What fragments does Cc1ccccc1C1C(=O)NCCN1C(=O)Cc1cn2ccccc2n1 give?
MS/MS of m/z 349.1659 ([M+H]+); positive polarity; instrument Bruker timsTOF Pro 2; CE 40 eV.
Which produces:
strong (>30%): 131.061 159.056
medium (5-30%): 105.046 158.072 163.124 199.099 201.114 202.099
weak (<5%): 103.055 105.071 120.082 174.092 191.119 233.108
CCS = 182.7
